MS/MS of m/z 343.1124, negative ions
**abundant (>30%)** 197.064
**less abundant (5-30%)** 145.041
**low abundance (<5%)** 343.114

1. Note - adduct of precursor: [M-H]-
2. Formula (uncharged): C18H20N2O3S
3. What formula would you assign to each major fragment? 197.064 C10H13O2S-, 145.041 C8H5N2O-
4. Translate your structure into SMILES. CCC(C)c1ccc(S(=O)(=O)N2CC(=O)Nc3ccccc32)cc1
5. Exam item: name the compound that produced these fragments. 4-[(4-sec-butylphenyl)sulfonyl]-3,4-dihydro-2(1H)-quinoxalinone
6. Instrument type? Orbitrap ID-X
7. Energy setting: NCE 20
